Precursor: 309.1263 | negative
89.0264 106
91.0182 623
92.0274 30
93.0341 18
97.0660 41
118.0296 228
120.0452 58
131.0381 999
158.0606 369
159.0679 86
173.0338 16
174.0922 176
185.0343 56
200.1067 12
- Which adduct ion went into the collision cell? [M-H]-
- Formula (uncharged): C15H19FN2O4
- Major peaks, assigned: 158.0606 C10H8NO-; 131.0381 C8H5NO-; 118.0296 C7H4NO-
- In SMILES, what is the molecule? CC(C)CC(=O)Nc1ccc(C(=O)NC(C)C(=O)O)cc1F
- Instrument: Bruker timsTOF Pro 2
- Energy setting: 60 eV
- CCS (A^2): 186.4
